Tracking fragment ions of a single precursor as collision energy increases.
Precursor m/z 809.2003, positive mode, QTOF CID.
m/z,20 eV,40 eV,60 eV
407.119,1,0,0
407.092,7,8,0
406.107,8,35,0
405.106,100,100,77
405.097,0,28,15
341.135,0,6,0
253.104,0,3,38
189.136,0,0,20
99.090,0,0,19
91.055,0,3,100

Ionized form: [2M+H]+. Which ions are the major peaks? 99.090 C5H11N2+; 91.055 C7H7+. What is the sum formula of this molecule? C18H20N4O3S2. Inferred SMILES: O=c1[nH]c(CN2CCN(S(=O)(=O)Cc3ccccc3)CC2)nc2ccsc12. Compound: 2-[(4-phenylmethanesulfonylpiperazin-1-yl)methyl]-3H,4H-thieno[3,2-d]pyrimidin-4-one.
